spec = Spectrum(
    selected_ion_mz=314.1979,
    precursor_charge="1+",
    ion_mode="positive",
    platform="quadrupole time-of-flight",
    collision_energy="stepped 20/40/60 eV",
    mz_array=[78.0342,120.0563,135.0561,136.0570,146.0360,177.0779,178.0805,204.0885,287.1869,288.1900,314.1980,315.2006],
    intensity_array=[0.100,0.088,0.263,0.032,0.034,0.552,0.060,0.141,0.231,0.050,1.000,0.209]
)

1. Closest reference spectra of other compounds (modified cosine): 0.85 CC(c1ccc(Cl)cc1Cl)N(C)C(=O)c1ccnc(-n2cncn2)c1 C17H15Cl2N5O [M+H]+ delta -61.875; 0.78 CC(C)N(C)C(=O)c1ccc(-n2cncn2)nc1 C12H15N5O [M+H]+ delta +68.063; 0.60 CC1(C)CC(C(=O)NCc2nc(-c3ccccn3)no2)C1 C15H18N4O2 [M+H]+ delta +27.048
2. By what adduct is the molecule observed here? [M+H]+
3. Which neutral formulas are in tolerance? C17H23N5O (+1.2 ppm), C14H24FN5O2 (-2.5 ppm), C15H28N3O2P (-4.1 ppm), C12H23F4N5 (+5.3 ppm); 18 CHNOPSFCl formulas within 10 ppm
4. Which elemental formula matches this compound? C17H23N5O
5. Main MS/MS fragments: 204.0885 C9H10N5O+; 135.0561 C7H7N2O+; 78.0342 C5H4N+
6. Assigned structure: CN(C(=O)c1ccnc(-n2cncn2)c1)C1CCCCCCC1
